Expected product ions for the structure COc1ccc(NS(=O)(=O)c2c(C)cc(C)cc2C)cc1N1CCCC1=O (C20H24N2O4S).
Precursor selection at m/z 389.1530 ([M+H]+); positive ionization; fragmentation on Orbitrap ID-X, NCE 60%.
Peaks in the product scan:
69.0333   30 | 108.0442   19 | 118.0650   12 | 120.0442   13 | 145.0759   40 | 155.0603   8 | 163.0865   8 | 173.0710   19
174.0788   50 | 178.0863   14 | 191.0814   81 | 205.0971   100
